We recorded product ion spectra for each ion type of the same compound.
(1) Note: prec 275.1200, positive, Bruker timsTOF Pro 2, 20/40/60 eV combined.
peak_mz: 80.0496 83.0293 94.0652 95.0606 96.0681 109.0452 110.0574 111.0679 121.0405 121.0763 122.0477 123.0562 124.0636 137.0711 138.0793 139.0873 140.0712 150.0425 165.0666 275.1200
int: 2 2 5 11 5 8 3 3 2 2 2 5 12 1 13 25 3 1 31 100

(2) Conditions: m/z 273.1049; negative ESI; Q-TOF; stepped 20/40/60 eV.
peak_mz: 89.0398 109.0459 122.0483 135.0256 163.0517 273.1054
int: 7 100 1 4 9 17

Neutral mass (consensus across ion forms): 274.1127 from 275.1200 as [M+H]+; 274.1122 from 273.1049 as [M-H]-
Deduce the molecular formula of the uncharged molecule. C15H15FN2O2
Which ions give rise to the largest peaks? from the [M-H]- precursor, 163.0517 C8H7N2O2-, 135.0256 C8H4FO-, 109.0459 C7H6F-, 89.0398 C7H5-
Molecular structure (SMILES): Cc1cc(=O)n(C)cc1NC(=O)Cc1cccc(F)c1
